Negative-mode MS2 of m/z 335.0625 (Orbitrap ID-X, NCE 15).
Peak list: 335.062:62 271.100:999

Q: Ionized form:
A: [M-H]-
Q: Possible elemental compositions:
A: C14H13FN4O3S (+1.6 ppm), C9H17FO12 (-1.9 ppm), C11H17ClF4N2OS (+3.4 ppm), C13H18ClFN2O3S (-3.8 ppm), C15H6F2N8 (+4.2 ppm); 53 CHNOPSFCl formulas within 5 ppm
Q: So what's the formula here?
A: C14H13FN4O3S
Q: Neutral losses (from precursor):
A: O2S (sulfur dioxide) to 271.100
Q: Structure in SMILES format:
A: O=S1(=O)N(C)c2ccc(NC(=O)c3cncc(F)c3)cc2N1C
